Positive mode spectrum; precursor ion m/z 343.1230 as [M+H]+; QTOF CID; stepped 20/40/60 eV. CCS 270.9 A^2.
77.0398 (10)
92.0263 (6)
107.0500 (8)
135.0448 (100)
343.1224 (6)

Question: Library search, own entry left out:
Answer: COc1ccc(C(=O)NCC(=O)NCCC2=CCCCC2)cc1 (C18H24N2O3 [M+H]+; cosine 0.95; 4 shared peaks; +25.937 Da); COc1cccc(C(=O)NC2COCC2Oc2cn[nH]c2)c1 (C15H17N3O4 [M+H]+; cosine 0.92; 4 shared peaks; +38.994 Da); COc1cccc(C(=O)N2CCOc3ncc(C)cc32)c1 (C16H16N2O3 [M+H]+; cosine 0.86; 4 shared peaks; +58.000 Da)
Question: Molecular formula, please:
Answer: C17H18N4O2S
Question: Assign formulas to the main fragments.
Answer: 135.0448 C8H7O2+, 107.0500 C7H7O+, 77.0398 C6H5+
Question: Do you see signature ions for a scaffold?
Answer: 135.0448 = methylenedioxybenzyl or methoxybenzoyl; 77.0398 = phenyl
Question: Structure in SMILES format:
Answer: s1nc(C)c(C#N)c1N1CCN(C(=O)c2ccc(OC)cc2)CC1
